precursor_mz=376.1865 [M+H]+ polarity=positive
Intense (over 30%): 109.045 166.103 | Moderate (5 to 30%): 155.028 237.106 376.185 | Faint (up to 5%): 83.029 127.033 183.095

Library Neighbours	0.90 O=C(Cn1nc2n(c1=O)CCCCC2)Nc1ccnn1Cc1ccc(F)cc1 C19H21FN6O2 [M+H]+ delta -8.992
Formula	C20H26FN3OS
Fragments	237.106 C12H17N2OS+, 183.095 C9H15N2S+, 166.103 C10H13FN+, 155.028 C6H7N2OS+, 109.045 C7H6F+
Diagnostic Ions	109.045 = fluorobenzyl
Groups	amide; tertiary amine; benzene ring; thiazole; aryl fluoride
Smiles	c1cc(F)cc(CN(C)C(C)C(=O)N(c2nccs2)C2CCCCC2)c1
Instrument	Bruker timsTOF Pro 2
Collision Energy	20/40/60 eV combined
Ccs	188.2
